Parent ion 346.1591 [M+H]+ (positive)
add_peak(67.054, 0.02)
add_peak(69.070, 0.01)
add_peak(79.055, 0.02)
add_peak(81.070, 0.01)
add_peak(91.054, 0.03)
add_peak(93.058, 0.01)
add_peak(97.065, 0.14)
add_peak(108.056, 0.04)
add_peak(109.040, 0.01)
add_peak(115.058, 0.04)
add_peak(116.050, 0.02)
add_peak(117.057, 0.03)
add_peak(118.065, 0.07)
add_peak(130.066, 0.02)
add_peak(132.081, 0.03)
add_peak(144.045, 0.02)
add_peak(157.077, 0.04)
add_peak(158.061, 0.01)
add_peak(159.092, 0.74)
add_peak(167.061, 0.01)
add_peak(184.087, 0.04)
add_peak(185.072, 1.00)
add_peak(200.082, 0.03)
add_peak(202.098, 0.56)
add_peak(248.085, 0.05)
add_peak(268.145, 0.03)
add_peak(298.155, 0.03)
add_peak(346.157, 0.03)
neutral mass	345.1511
candidate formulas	C26H19N (+0.2 ppm), C10H25ClFN7OS (+1.3 ppm), C18H23N3O2S (+2.1 ppm), C10H22ClF2N7O2 (+7.7 ppm); 59 CHNOPSFCl formulas within 10 ppm
formula	C18H23N3O2S
fragments	202.098 C11H12N3O+; 185.072 C11H9N2O+; 159.092 C10H11N2+
smiles	S(C)C1(CNC(=O)c2cc(C)n(-c3ccccc3)n2)CCOCC1
instrument	Bruker timsTOF Pro 2
collision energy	40 eV
ccs	186.9
